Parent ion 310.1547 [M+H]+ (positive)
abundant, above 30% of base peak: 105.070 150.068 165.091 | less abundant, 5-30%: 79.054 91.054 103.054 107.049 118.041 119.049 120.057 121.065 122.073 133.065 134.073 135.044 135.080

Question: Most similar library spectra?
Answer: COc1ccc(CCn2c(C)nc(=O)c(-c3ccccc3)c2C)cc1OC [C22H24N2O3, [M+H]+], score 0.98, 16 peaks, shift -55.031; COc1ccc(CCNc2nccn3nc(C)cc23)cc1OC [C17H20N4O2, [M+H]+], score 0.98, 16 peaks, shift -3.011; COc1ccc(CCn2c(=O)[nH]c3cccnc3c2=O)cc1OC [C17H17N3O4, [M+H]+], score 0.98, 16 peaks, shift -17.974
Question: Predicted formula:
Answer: C18H19N3O2
Question: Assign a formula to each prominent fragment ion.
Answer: 165.091 C10H13O2+; 150.068 C9H10O2+; 135.044 C8H7O2+; 134.073 C9H10O+; 105.070 C8H9+
Question: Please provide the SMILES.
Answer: COc1ccc(CCNc2cnc3ccccc3n2)cc1OC
Question: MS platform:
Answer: Orbitrap ID-X
Question: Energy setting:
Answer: NCE 60%
